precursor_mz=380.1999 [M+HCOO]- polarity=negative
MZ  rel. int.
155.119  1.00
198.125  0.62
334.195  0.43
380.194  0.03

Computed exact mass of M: 335.2009. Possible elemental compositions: C19H30NO2P (+0.8 ppm), C18H26FN3O2 (+2.4 ppm), C8H24F3N9O2 (+3.6 ppm), C18H29N3OS (-4.3 ppm), C13H26F5N3O (+6.2 ppm); 22 CHNOPSFCl formulas within 10 ppm. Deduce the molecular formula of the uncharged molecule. C18H26FN3O2. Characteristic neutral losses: CH2O2 (formic acid from the adduct) to 334.195. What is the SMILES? CC(Cc1ccccc1F)NC(=O)NCCNC(=O)C1CCCC1. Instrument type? Bruker timsTOF Pro 2. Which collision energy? stepped 20/40/60 eV. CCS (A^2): 193.0.
